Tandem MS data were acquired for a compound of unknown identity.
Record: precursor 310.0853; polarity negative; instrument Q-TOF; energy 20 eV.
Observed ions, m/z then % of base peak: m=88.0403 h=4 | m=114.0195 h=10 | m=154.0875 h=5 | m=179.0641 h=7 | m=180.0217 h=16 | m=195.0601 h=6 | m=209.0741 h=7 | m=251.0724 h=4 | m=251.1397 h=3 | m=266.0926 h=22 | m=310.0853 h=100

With [M-H]- as the ion type, we get M = 310.0853 + 1.0073 = 311.0926.
Of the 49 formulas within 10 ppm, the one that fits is C15H18ClNO4 (+0.5 ppm, RDBE 7).
Formulas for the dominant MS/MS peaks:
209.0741 C12H14ClO-, loss of C3H3NO3
195.0601 C11H12ClO-, loss of C4H5NO3
180.0217 C9H7ClNO-, loss of C6H10O3
179.0641 C11H12Cl-, loss of C4H5NO4
154.0875 C8H12NO2-, loss of C7H5ClO2
114.0195 C4H4NO3-, loss of C11H13ClO
88.0403 C3H6NO2-, loss of C12H11ClO2
Bond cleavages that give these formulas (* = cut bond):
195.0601 *C1(c2ccccc2Cl)CCOCC1
154.0875 *CN(C)C(=O)C1(*)CCOCC1
114.0195 *C(=O)N(C)CC(=O)O
88.0403 *N(C)CC(=O)O
The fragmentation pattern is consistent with CN(CC(=O)O)C(=O)C1(c2ccccc2Cl)CCOCC1, formula C15H18ClNO4.
